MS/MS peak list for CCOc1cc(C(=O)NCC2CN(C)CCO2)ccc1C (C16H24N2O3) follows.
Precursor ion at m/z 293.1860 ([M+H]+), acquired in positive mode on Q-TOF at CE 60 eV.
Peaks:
-----
77.0388,85 = C6H5+
79.0544,46 = C6H7+
91.0545,100 = C7H7+
105.0703,20 = C8H9+
106.0417,23 = C7H6O+
107.0494,36 = C7H7O+
115.0549,21 = C9H7+
135.0462,38 = C8H7O2+
-----
Ion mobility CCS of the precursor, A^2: 183.1
